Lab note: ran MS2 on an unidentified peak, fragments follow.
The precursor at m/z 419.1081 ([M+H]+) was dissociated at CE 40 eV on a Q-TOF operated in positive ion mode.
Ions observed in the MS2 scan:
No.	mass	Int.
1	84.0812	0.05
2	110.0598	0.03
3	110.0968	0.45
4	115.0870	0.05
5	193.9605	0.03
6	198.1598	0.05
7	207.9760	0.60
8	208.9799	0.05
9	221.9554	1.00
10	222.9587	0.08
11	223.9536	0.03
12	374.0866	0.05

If [M+H]+ is correct, the neutral compound is 419.1081 - 1.0073 = 418.1008 Da.
Elemental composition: C19H23BrN4O2, +0.9 ppm, RDBE 10.
Product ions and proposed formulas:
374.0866 C18H21BrN3O+, loss of formamide (or NH3 + CO) (CH3NO)
221.9554 C9H5BrNO+, loss of C10H19N3O
198.1598 C10H20N3O+, loss of C9H4BrNO
193.9605 C8H5BrN+, loss of C11H19N3O2
115.0870 C5H11N2O+, loss of C14H13BrN2O
110.0968 C7H12N+, loss of C12H12BrN3O2
110.0598 C6H8NO+, loss of C13H16BrN3O
84.0812 C5H10N+, loss of C14H14BrN3O2; tetrahydropyridinium (piperidine type)
The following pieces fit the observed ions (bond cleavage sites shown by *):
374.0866 *C1CCCN1C1CCN(C(=O)c2cc3c(Br)cccc3[nH]2)CC1
221.9554 *C(=O)c1cc2c(Br)cccc2[nH]1
198.1598 *N1CCC(N2CCCC2C(N)=O)CC1
193.9605 *c1cc2c(Br)cccc2[nH]1
It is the C19H23BrN4O2 compound drawn as NC(=O)C1CCCN1C1CCN(C(=O)c2cc3c(Br)cccc3[nH]2)CC1.
